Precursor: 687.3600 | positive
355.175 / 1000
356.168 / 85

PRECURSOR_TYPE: [2M+Na]+. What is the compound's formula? C17H24N4O3. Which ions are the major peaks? 355.175 C17H24N4NaO3+. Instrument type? Bruker timsTOF Pro 2. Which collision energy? 40 eV. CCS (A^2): 264.4.
